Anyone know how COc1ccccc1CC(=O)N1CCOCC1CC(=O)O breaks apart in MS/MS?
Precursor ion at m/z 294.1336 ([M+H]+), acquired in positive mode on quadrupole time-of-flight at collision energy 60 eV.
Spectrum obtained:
mass=65.0399;height=3 C5H5+
mass=86.0605;height=17 C4H8NO+
mass=91.0544;height=100 C7H7+
mass=93.0698;height=3 C7H9+
mass=121.0650;height=8 C8H9O+
CCS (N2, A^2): 163.3
